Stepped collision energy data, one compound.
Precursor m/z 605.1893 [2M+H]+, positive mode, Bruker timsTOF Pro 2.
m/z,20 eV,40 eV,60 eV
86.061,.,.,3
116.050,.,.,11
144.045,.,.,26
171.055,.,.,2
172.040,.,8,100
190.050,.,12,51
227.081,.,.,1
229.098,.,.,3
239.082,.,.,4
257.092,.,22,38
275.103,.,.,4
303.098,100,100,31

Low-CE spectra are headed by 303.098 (C15H15N2O5+); high-CE spectra are headed by 172.040 (C10H6NO2+).
Fragments	303.098 C15H15N2O5+, 257.092 C14H13N2O3+, 172.040 C10H6NO2+, 144.045 C9H6NO+, 116.050 C8H6N+
Formula	C15H14N2O5
Smiles	O=C(NC1CCOC1C(=O)O)c1cc(O)nc2ccccc12
Name	rac-(2R,3S)-3-(2-hydroxyquinoline-4-amido)oxolane-2-carboxylic acid
